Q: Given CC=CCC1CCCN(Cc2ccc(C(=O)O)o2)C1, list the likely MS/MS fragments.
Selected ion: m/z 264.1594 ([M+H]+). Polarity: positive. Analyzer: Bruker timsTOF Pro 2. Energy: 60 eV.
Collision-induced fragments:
strong, >30%: 97.0289 79.0188. medium, 5-30%: 125.0240 69.0345. weak, <5%: 82.0662 81.0343.
CCS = 165.7
